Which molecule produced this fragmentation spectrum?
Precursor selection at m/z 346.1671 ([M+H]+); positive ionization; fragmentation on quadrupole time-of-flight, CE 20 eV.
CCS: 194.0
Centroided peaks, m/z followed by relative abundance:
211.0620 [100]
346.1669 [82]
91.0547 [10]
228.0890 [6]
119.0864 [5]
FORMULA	C20H19N5O
NAME	4-(5-amino-4-cyano-1H-pyrazol-1-yl)-N-(2-phenylpropyl)benzamide
SMILES	N#Cc1cnn(-c2ccc(C(=O)NCC(C)c3ccccc3)cc2)c1N
